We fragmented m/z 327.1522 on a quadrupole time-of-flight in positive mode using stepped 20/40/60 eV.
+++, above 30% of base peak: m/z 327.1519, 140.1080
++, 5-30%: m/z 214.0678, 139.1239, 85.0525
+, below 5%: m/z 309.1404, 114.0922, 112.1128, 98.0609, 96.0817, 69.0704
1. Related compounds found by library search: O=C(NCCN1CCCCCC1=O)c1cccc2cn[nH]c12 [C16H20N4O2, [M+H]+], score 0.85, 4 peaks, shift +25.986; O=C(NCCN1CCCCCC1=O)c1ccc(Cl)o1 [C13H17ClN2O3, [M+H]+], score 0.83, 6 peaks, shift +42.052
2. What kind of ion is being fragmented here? [M+H]+
3. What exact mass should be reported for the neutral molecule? 326.1442
4. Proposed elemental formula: C16H20F2N2O3
5. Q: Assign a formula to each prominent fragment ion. 214.0678 C10H10F2NO2+, 140.1080 C8H14NO+, 139.1239 C8H15N2+, 112.1128 C7H14N+, 85.0525 C4H7NO+
6. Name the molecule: 2-(2,5-difluorophenoxy)-N-[2-(2-oxoazepan-1-yl)ethyl]acetamide
7. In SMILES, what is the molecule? O=C(COc1cc(F)ccc1F)NCCN1CCCCCC1=O
